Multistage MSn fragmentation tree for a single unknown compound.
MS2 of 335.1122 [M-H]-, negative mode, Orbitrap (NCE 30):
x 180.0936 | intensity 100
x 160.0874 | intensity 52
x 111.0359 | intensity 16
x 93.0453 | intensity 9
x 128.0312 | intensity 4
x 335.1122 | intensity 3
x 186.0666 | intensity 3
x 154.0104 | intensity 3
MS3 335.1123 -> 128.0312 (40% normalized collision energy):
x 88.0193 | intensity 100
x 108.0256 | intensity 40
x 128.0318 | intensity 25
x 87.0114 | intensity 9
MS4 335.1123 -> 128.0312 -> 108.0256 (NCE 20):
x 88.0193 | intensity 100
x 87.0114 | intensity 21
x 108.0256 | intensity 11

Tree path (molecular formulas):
C16H14F3N4O- -(C10H10FN3O)-> C6H4F2N- -(FH)-> C6H3FN-
- Formula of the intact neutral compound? C16H15F3N4O
- In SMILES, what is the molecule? O=C(Nc1cc(F)cc(F)c1)N1CCN(c2ncccc2F)CC1
